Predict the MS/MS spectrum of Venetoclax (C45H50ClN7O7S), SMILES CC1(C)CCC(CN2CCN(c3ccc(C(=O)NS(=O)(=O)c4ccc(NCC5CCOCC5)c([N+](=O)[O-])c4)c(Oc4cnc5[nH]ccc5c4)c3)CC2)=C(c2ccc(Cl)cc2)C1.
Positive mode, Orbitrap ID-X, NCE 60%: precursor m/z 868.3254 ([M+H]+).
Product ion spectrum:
BIG PEAKS, over 30% at m/z 69.0695 [C5H9+]; 128.0616; 142.0774; 163.0306; 177.0463; 264.0764; 321.1346.
MID-SIZE PEAKS, 5 to 30% at m/z 115.0539; 125.0149 [C7H6Cl+]; 141.0695; 145.0642; 151.0306; 162.0230; 237.0656; 252.1133; 278.0923.
